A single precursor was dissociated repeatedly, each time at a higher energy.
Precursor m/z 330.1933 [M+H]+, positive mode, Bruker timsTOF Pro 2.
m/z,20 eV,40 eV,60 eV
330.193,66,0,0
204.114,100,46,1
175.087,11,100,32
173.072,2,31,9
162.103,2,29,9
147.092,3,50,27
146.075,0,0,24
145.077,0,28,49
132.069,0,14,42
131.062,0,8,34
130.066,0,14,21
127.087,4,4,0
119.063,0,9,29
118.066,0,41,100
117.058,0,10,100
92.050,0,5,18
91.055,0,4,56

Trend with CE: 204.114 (C11H14N3O+) dominant early, 118.066 (C8H8N+) dominant late.
FRAGMENTS: 204.114 C11H14N3O+, 175.087 C10H11N2O+, 173.072 C10H9N2O+, 162.103 C9H12N3+, 147.092 C9H11N2+, 145.077 C9H9N2+, 132.069 C8H8N2+, 131.062 C8H7N2+
FORMULA: C17H23N5O2
SMILES: CN1C(=O)CC(NCc2nc(C(C)(C)C)no2)C1c1cccnc1
